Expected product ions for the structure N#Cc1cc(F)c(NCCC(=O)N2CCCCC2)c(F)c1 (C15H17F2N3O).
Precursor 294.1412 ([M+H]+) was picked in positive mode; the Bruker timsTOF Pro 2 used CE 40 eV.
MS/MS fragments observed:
167.0422;1.00  140.1078;0.85  86.0970;0.78  112.0763;0.65  69.0704;0.22  128.1075;0.15  84.0811;0.10  112.1122;0.06  120.0244;0.05  110.0970;0.04  147.0358;0.02
Ion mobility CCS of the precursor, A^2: 169.6
